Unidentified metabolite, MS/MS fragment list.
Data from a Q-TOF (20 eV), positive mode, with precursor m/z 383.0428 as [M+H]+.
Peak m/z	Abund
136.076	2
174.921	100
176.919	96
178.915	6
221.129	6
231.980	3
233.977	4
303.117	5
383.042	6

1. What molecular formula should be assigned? C16H19BrN2O2S
2. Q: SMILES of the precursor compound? COc1ccc(NC(=O)C(C)N(C)Cc2ccc(Br)s2)cc1
3. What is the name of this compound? 2-{[(5-bromothiophen-2-yl)methyl](methyl)amino}-N-(4-methoxyphenyl)propanamide
